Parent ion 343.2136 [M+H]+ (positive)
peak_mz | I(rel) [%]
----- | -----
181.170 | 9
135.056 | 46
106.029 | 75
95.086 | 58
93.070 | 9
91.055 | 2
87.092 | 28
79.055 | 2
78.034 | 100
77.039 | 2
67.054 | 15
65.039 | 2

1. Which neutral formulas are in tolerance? C19H26N4O2 (+2.2 ppm), C15H32ClFN2O3 (-6.5 ppm), C12H23FN10O (+6.7 ppm), C16H30N4O2S (-7.7 ppm), C24H26N2 (-9.6 ppm); 33 CHNOPSFCl formulas within 10 ppm
2. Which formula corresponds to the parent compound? C19H26N4O2
3. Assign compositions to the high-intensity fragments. 135.056 C7H7N2O+; 106.029 C6H4NO+; 95.086 C7H11+; 87.092 C4H11N2+; 78.034 C5H4N+
4. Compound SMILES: O=C(NCC(=O)N1CCN(C2CC3CCC2C3)CC1)c1ccccn1
5. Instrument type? Bruker timsTOF Pro 2
6. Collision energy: 60 eV
7. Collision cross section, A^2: 176.3
